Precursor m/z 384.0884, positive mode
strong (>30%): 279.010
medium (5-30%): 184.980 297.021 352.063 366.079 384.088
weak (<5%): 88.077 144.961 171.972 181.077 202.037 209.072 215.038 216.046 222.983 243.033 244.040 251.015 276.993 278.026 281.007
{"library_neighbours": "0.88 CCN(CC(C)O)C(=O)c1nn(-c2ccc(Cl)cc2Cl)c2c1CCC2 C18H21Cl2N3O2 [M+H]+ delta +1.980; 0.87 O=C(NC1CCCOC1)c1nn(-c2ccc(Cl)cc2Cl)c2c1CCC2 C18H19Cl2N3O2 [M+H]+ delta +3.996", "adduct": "[M+H]+", "candidate_formulas": "C17H19Cl2N3O3 (+2.0 ppm), C8H14F5N7O3S (+3.2 ppm), C10H24ClFN3O5PS (-9.3 ppm); 158 CHNOPSFCl formulas within 10 ppm", "formula": "C17H19Cl2N3O3", "fragments": "366.079 C17H18Cl2N3O2+, 352.063 C16H16Cl2N3O2+, 279.010 C13H9Cl2N2O+, 251.015 C12H9Cl2N2+", "smiles": "COCC(O)CNC(=O)c1nn(-c2ccc(Cl)cc2Cl)c2c1CCC2", "instrument": "Bruker timsTOF Pro 2", "collision_energy": "20/40/60 eV combined", "ccs": "193.0"}
